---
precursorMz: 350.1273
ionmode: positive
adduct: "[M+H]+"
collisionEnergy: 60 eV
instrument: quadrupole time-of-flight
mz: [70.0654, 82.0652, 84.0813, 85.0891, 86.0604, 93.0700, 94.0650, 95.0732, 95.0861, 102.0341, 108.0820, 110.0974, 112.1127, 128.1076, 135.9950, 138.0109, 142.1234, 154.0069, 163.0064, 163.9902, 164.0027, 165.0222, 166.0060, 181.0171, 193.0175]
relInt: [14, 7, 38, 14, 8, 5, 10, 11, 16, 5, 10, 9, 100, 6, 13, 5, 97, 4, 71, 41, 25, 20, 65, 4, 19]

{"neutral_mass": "349.1193", "fragments": "193.0175 C9H6ClN2O+, 165.0222 C8H6ClN2+, 163.9902 C8H3ClNO+, 163.0064 C8H4ClN2+, 142.1234 C8H16NO+, 112.1127 C7H14N+, 95.0861 C7H11+, 84.0813 C5H10N+", "formula": "C17H20ClN3O3", "rdbe": "9", "smiles": "CC1CN(C(=O)Cn2cnc3c(Cl)cccc3c2=O)CC(C)(C)O1"}
